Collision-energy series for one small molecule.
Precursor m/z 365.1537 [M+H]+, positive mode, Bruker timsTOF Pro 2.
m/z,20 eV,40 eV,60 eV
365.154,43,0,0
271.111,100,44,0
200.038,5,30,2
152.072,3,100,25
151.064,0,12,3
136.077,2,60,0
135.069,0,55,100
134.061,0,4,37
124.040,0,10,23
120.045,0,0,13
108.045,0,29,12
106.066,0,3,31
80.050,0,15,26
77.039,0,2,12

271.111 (C12H19N2O3S+) dominates at low energy and 135.069 (C8H9NO+) at high energy.
1. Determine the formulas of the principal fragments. 271.111 C12H19N2O3S+, 200.038 C8H10NO3S+, 152.072 C8H10NO2+, 151.064 C8H9NO2+, 136.077 C8H10NO+, 135.069 C8H9NO+, 134.061 C8H8NO+, 120.045 C7H6NO+
2. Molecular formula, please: C18H24N2O4S
3. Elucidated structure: CCN(CC)S(=O)(=O)c1ccc(=O)n(CCCOc2ccccc2)c1
